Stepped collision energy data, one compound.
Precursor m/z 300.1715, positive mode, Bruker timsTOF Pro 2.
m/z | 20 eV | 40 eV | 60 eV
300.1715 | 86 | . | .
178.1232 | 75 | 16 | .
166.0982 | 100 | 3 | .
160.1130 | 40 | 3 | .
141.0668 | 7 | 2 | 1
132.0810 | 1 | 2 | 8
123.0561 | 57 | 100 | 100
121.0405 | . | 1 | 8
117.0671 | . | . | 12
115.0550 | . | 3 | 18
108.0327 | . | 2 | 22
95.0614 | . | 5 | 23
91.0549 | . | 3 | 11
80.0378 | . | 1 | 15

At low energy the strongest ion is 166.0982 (C8H12N3O+), but at high energy 123.0561 (C6H7N2O+) outgrows it.
{"adduct": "[M+H]+", "fragments": "178.1232 C11H16NO+, 166.0982 C8H12N3O+, 160.1130 C11H14N+, 123.0561 C6H7N2O+, 115.0550 C9H7+, 108.0327 C5H4N2O+, 95.0614 C5H7N2+, 91.0549 C7H7+", "formula": "C17H21N3O2", "smiles": "c1ccccc1C1(C)CN(C(=O)c2[nH]cnc2CC)CCO1"}
